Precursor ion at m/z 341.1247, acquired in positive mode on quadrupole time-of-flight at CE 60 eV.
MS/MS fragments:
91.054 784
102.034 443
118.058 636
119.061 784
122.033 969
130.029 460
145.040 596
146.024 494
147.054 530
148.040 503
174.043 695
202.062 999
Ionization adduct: [M+H]+. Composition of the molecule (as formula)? C17H16N4O4. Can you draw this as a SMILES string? C(N)(=O)Cn1ccc(NC(=O)c2occc2COc2ccccc2)n1.
